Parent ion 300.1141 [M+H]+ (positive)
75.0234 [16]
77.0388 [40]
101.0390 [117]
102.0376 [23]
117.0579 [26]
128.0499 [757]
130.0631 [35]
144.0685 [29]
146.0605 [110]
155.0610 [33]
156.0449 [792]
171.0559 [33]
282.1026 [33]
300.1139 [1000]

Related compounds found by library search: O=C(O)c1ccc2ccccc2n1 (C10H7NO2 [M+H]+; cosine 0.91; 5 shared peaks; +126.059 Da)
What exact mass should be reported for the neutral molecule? 299.1059
Elemental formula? C19H13N3O
MS2 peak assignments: 156.0449 C10H6NO+; 128.0499 C9H6N+; 77.0388 C6H5+
Do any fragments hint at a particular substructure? 77.0388 = phenyl
Tentative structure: O=C(Nc1cccc2ncccc12)c1cccc2cccnc12
MS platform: Bruker timsTOF Pro 2
Which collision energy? 20/40/60 eV combined
CCS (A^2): 170.2
